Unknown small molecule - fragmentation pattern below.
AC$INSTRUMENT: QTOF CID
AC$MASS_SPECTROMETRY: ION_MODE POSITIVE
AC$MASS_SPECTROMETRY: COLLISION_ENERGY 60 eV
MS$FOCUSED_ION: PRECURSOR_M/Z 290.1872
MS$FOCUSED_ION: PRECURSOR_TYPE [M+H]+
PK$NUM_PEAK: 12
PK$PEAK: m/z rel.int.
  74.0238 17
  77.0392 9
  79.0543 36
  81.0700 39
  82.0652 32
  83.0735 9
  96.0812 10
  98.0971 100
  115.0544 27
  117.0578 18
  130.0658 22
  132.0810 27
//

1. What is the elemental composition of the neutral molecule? C16H23N3O2
2. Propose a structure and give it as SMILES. CC1(O)CCN(C(=O)NC2Cc3ccccc3C2N)CC1
